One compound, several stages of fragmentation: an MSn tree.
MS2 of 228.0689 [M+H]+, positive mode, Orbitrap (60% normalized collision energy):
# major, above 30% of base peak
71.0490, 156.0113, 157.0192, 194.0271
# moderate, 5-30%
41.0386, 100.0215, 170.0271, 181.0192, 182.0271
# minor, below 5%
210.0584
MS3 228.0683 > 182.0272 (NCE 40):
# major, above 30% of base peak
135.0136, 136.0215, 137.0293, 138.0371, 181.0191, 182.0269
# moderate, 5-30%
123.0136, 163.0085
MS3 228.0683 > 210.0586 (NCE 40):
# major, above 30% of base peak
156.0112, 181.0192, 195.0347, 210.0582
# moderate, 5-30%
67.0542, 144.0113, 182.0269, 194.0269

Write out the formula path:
C10H14NO3S+ -(C2H6O)-> C8H8NO2S+
C10H14NO3S+ -(H2O)-> C10H12NO2S+
formula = C10H13NO3S
smiles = Cc1nc(C2CCCOC2)sc1C(=O)O
